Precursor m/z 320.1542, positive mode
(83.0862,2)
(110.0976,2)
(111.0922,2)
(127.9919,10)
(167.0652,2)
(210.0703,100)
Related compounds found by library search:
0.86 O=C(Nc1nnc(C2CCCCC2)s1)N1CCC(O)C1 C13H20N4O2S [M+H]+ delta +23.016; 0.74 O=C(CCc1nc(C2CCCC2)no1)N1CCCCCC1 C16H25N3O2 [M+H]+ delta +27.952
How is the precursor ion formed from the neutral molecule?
[M+H]+
How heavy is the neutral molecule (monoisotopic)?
319.1467
Candidate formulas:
C15H27ClNO2P (+0.4 ppm), C15H21N5OS (+0.8 ppm), C12H22FN5O2S (-2.8 ppm), C7H20ClF2N9O (+6.8 ppm); 32 CHNOPSFCl formulas within 10 ppm
Proposed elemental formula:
C15H21N5OS
Structure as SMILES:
N#CCCN(C(=O)Nc1nnc(C2CCCCC2)s1)C1CC1
Instrument:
Bruker timsTOF Pro 2
Which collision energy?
40 eV
Collision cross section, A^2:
180.2
